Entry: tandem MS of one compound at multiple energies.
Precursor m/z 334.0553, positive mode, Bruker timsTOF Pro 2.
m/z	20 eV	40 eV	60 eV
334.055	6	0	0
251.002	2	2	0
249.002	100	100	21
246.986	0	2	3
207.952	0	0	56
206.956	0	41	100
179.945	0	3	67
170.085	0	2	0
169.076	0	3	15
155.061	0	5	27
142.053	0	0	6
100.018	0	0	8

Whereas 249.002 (C11H10BrN2+) is the most intense fragment under gentle conditions, 206.956 (C8H4BrN2+) prevails under harsh ones.
1. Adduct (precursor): [M+H]+
2. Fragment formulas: 249.002 C11H10BrN2+; 206.956 C8H4BrN2+; 179.945 C7H3BrN+; 169.076 C11H9N2+; 155.061 C10H7N2+
3. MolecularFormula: C15H16BrN3O
4. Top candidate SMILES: N#Cc1ccc(N2CCCC2C(=O)NC2CC2)c(Br)c1
